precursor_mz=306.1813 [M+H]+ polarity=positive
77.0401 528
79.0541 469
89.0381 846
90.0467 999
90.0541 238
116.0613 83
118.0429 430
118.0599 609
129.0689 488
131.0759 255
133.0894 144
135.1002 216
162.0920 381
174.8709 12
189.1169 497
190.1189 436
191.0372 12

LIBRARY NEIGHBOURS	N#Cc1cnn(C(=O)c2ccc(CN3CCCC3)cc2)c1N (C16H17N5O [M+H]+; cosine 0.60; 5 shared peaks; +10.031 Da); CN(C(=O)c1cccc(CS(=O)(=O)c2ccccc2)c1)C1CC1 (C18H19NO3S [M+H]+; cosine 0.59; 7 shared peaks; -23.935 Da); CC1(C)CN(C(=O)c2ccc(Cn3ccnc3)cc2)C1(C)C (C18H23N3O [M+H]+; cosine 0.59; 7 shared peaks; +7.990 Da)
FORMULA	C16H23N3O3
RDBE	7
SMILES	COC1CC(C(N)=O)N(C(=O)c2ccc(CN(C)C)cc2)C1
INSTRUMENT	Bruker timsTOF Pro 2
COLLISION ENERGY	60 eV
CCS	186.9
